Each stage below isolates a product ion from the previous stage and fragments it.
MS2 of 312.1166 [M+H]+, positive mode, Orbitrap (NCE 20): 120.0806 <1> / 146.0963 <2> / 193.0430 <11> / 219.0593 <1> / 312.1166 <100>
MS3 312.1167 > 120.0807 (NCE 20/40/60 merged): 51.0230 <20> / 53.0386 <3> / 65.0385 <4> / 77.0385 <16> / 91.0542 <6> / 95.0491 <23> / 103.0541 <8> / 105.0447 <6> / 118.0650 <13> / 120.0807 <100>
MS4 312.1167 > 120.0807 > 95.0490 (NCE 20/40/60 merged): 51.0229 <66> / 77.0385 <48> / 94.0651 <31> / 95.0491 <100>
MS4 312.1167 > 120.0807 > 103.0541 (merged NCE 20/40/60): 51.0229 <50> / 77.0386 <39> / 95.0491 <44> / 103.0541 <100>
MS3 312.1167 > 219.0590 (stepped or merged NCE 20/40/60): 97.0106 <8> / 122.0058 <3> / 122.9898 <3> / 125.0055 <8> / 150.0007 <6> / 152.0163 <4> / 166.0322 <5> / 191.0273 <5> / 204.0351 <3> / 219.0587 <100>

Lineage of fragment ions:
C17H18N3OS+ -(C9H8N2OS)-> C8H10N+ -(H3N)-> C8H7+
C17H18N3OS+ -(C6H7N)-> C11H11N2OS+
What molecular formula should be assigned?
C17H17N3OS
SMILES:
Oc1ccc2nc(N3CCN(c4ccccc4)CC3)sc2c1
